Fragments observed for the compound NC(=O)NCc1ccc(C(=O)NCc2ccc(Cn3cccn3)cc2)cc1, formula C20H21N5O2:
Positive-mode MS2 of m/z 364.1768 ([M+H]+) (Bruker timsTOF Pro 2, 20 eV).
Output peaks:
m/z	intensidad (%)
177.0663	100
279.1133	61
296.1399	28
253.1336	12
364.1765	7
321.1721	6
CCS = 178.8
